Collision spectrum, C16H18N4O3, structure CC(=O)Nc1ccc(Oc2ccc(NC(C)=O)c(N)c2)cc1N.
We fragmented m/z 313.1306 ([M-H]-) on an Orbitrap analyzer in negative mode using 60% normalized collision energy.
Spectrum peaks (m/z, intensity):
{"peakList": [[122.0482, 100, "C6H6N2O-"], [229.1096, 58, "C12H13N4O-"], [121.0404, 30, "C6H5N2O-"], [165.0667, 19, "C8H9N2O2-"], [124.0401, 5], [149.0717, 4, "C8H9N2O-"], [41.0028, 4, "C2HO-"], [94.0295, 4], [146.0480, 4, "C8H6N2O-"], [109.0403, 4], [123.0563, 3, "C6H7N2O-"], [107.0611, 3, "C6H7N2-"]]}
